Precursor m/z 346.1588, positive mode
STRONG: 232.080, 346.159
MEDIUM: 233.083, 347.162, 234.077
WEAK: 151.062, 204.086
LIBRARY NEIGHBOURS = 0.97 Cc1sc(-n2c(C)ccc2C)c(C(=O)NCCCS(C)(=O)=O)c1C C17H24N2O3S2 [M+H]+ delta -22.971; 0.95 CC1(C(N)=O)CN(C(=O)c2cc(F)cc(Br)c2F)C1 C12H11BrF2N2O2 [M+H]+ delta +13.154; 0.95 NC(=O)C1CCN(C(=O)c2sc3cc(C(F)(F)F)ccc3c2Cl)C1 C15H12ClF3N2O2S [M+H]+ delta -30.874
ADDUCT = [M+H]+
FORMULA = C18H23N3O2S
GROUPS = amide; lactam; thiophene
SMILES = Cc1sc(-n2c(C)ccc2C)c(C(=O)N2CCNC(=O)CC2)c1C
INSTRUMENT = Bruker timsTOF Pro 2
COLLISION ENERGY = 20 eV
CCS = 172.7
